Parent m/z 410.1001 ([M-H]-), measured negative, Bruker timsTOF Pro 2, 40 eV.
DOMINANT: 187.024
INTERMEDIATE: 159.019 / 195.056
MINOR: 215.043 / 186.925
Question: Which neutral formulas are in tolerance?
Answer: C18H17ClF3N5O (0.0 ppm), C18H22NO8P (-2.3 ppm), C16H22ClF3N3O2P (-4.0 ppm); 196 CHNOPSFCl formulas within 10 ppm
Question: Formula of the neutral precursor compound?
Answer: C18H17ClF3N5O
Question: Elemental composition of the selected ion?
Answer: C18H16ClF3N5O-
Question: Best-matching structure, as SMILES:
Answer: FC(F)(F)c1nnc2ccc(NCC3(c4cccc(Cl)c4)CCOCC3)nn12
